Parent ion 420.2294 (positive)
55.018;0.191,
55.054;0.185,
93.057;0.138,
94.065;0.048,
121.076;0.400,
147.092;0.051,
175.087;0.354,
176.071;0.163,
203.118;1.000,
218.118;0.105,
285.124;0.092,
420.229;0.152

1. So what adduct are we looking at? [M+H]+
2. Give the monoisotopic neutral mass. 419.2209
3. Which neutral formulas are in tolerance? C13H33N5O10 (-1.5 ppm), C25H29N3O3 (+2.9 ppm), C21H33F3NO2P (+4.8 ppm); 43 CHNOPSFCl formulas within 5 ppm
4. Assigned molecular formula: C25H29N3O3
5. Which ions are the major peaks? 218.118 C13H16NO2+; 203.118 C12H15N2O+; 176.071 C10H10NO2+; 175.087 C10H11N2O+; 121.076 C7H9N2+; 93.057 C6H7N+; 55.054 C4H7+; 55.018 C3H3O+
6. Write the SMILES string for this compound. CC(C)c1ccc(NC(=O)C2CC(=O)N(c3cccc(NC(=O)C4CCC4)c3)C2)cc1
7. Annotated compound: 1-(3-CYCLOBUTANEAMIDOPHENYL)-5-OXO-N-[4-(PROPAN-2-YL)PHENYL]PYRROLIDINE-3-CARBOXAMIDE
8. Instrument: Orbitrap ID-X, MSn scans merged into one pseudo-MS2
9. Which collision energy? stepped or merged NCE 20/30/40/60
